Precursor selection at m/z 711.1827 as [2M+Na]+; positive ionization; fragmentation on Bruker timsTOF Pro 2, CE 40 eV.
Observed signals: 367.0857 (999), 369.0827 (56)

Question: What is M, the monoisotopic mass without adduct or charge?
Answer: 344.0961
Question: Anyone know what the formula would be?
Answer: C15H21ClN2O3S
